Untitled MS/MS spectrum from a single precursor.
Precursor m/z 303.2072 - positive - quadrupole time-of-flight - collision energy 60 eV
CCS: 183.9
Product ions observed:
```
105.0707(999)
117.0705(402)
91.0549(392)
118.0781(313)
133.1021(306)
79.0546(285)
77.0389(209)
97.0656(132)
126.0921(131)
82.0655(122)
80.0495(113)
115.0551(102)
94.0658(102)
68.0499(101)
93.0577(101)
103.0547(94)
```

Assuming [M+H]+, what neutral mass results? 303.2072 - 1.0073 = 302.1999 Da.
Mass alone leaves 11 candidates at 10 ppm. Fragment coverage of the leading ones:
C11H26N8S -0.6 ppm, 78%
C18H26N2O2 +1.6 ppm, 100%
C15H27FN2O3 -2.1 ppm, 28%
C11H23FN8O +6.7 ppm, 85%
C16H25F3N2 +9.7 ppm, 78%
Consensus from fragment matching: C18H26N2O2 (+1.6 ppm error, RDBE 7).
Interpretation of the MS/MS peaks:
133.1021 C10H13+, loss of C8H14N2O2
118.0781 C9H10+, loss of C9H17N2O2
117.0705 C9H9+, loss of C9H18N2O2
105.0707 C8H9+, loss of C10H18N2O2
91.0549 C7H7+, loss of C11H20N2O2; benzyl/tropylium
Parts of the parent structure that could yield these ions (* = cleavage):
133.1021 *Cc1ccc(C(C)C)cc1
118.0781 *c1ccc(C(C)C)cc1
117.0705 *c1ccc(C(C)C)cc1
91.0549 *Cc1ccc(*)cc1
Correct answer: CC(C)c1ccc(CNC(=O)C23CCOCC2CNC3)cc1 with formula C18H26N2O2
